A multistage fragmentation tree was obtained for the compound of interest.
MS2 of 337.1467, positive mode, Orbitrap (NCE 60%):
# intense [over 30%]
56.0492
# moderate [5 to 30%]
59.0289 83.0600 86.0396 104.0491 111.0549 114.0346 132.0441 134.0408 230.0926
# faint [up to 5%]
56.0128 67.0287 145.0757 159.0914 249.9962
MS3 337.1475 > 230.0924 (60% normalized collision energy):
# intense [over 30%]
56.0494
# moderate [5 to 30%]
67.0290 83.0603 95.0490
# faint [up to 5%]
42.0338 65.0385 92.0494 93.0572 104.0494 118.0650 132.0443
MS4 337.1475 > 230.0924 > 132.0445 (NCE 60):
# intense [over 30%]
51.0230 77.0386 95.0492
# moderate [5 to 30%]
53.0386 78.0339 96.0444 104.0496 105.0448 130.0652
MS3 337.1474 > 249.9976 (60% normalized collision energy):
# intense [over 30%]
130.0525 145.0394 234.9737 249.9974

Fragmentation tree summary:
C16H19F2N4O2+ -(C4H7F2N)-> C12H12N3O2+
Question: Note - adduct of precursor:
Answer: [M+H]+
Question: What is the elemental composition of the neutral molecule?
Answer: C16H18F2N4O2
Question: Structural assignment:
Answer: Cc1c(NC(=O)N2CCC(F)(F)C2)c(=O)n(-c2ccccc2)n1C
